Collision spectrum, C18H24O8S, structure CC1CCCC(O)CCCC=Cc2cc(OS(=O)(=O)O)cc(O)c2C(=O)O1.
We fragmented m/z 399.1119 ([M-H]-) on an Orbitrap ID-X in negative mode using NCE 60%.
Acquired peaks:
               M/Z  RelativeIntensity
-------------------------------------
           44.9978                  5
           79.9569                  5
           96.9598                100
          110.9754                  5
          123.0449                  4
          148.0525                 11
          149.0604                  8
          161.0600                  4
          174.0318                 13
          188.0474                  5
          257.1541                  4
          275.1638                 22
          301.1429                 11
          319.1529                  9
